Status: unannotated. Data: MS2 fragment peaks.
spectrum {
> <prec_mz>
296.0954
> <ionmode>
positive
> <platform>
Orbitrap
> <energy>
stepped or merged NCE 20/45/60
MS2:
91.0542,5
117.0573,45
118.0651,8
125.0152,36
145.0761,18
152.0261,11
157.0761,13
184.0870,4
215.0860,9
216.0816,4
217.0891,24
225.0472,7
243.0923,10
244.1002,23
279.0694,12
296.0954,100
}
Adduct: [M+H-H2O]+
Formula: C17H16ClN3O
Smiles: NCC(O)(c1ccc(Cl)cc1)c1ccc(-c2cn[nH]c2)cc1
